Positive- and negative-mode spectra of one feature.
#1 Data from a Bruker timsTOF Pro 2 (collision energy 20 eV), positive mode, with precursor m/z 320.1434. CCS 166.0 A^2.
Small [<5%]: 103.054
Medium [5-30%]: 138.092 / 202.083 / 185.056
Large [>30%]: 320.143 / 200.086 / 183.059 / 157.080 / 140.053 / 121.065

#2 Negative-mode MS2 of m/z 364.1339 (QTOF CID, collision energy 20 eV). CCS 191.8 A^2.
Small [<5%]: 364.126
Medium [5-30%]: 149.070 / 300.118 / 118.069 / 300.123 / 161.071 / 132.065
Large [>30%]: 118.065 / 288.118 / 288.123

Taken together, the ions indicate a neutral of 319.1361 from 320.1434 as [M+H]+, 319.1357 from 364.1339 as [M+HCOO]-.
1. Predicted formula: C16H21N3O2S
2. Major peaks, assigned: from the [M+H]+ precursor, 200.086 C8H14N3OS+; 183.059 C8H11N2OS+; 157.080 C7H13N2S+; 140.053 C7H10NS+; 121.065 C8H9O+
3. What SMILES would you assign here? Cc1nc(C)c(CCNC(=O)NC(CO)c2ccccc2)s1
